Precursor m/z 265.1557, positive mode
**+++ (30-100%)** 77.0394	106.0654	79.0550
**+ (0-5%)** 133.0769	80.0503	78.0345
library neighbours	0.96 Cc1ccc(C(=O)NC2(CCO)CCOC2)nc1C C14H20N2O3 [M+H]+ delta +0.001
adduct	[M+H]+
candidate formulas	C13H25ClO3 (-3.0 ppm), C14H20N2O3 (+3.9 ppm), C12H22F2N2S (+4.7 ppm), C9H21ClN6O (+7.1 ppm), C8H21N6O2P (+7.8 ppm); 13 CHNOPSFCl formulas within 10 ppm
formula	C14H20N2O3
smiles	Cc1cc(C)nc(C(=O)NC(CC(C)C)C(=O)O)c1
instrument	Bruker timsTOF Pro 2
collision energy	60 eV
ccs	168.6
